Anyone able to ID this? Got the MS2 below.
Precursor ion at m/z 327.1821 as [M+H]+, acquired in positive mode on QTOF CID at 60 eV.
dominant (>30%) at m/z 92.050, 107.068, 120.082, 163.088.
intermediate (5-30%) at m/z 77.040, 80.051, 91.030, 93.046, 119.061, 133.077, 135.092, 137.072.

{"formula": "C18H22N4O2", "smiles": "Cc1ccc(CCNC(=O)c2cc(N3CCOCC3)ccn2)cn1"}
